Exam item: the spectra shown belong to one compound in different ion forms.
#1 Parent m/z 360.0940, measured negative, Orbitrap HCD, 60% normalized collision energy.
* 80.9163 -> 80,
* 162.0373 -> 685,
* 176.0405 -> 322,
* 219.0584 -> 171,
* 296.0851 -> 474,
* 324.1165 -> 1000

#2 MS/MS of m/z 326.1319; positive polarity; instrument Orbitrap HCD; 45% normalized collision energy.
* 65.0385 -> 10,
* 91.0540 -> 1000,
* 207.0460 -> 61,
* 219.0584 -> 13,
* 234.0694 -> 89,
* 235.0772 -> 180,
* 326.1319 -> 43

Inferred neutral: 325.1246 from 360.0940 as [M+Cl]-; 325.1246 from 326.1319 as [M+H]+
FORMULA: C18H19N3OS
FRAGMENTS: from the [M+Cl]- precursor, 324.1165 C18H18N3OS-
SMILES: Cn1c(NCc2ccccc2)nc2sc3c(c2c1=O)CCCC3
